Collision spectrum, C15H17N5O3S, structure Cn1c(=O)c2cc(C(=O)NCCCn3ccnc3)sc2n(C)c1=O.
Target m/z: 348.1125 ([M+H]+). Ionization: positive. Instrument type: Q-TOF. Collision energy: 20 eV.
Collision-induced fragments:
#1 280.075=100.0 (C12H14N3O3S+)
#2 348.112=32.0 (C15H18N5O3S+)
#3 282.073=7.6
#4 223.017=6.6 (C9H7N2O3S+)
